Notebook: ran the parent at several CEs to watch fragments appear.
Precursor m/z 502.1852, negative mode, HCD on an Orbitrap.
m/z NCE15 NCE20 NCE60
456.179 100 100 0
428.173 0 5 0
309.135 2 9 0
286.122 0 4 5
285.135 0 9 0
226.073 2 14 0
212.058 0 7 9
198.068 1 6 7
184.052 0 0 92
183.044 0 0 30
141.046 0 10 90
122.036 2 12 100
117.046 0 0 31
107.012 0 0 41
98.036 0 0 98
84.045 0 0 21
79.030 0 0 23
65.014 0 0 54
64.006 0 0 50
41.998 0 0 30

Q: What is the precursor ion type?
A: [M+HCOO]-
Q: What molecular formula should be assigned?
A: C24H23N7O3
Q: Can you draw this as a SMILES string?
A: O=C(Cn1cnc2c(nnn2-c2ccccc2)c1=O)NCc1ccccc1CN1CCCC1=O
